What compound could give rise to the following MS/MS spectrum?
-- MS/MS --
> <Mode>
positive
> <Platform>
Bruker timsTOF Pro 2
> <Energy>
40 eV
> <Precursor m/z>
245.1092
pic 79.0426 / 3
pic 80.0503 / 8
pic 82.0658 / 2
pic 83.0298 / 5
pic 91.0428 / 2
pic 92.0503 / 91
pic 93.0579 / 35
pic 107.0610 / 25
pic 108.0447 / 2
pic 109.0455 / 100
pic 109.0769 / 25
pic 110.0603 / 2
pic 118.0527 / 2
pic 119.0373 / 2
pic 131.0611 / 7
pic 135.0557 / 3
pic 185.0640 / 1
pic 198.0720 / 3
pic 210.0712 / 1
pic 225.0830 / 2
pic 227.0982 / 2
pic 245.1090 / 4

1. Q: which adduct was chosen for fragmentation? [M+H]+
2. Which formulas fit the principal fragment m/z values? 109.0455 C7H6F+
3. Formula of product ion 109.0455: C7H6F+
4. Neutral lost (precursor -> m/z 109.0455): C7H8N2O
5. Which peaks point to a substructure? 109.0455 = fluorobenzyl
6. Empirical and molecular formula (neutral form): C14H13FN2O
7. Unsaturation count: 9
8. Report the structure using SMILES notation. O=C(Cc1ccc(F)cc1)NCc1cccnc1
